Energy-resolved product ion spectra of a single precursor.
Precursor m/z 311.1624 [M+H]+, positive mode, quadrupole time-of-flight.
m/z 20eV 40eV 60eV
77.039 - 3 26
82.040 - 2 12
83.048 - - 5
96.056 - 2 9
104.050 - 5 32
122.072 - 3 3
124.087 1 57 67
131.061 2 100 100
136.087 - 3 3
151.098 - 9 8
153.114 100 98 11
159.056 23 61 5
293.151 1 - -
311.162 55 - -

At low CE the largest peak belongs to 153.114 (C7H13N4+); by high CE, 131.061 (C8H7N2+) is largest.
List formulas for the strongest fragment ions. 159.056 C9H7N2O+; 153.114 C7H13N4+; 131.061 C8H7N2+; 124.087 C6H10N3+; 104.050 C7H6N+; 82.040 C3H4N3+; 77.039 C6H5+. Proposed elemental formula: C16H18N6O. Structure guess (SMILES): O=C(Cc1n[nH]c2ccccc12)N1CCCC(c2nnc[nH]2)C1.
